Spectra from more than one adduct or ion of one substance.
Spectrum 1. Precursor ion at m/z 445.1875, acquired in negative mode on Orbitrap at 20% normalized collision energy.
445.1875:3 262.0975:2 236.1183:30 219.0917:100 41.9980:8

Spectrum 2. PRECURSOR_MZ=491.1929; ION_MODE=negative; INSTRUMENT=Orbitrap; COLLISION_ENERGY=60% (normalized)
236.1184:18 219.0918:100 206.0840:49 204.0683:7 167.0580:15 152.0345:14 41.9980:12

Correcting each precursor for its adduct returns 446.1948 from 445.1875 as [M-H]-; 446.1947 from 491.1929 as [M+HCOO]-.
Q: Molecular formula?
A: C25H26N4O4
Q: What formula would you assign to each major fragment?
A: from the [M+HCOO]- precursor, 236.1184 C15H14N3-; 219.0918 C15H11N2-; 41.9980 CNO-
Q: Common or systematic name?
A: 1-[2-(1H-INDOL-3-YL)-2-(PYRIDIN-3-YL)ETHYL]-3-(3,4,5-TRIMETHOXYPHENYL)UREA
Q: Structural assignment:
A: COc1cc(NC(=O)NCC(c2cccnc2)c2c[nH]c3ccccc23)cc(OC)c1OC
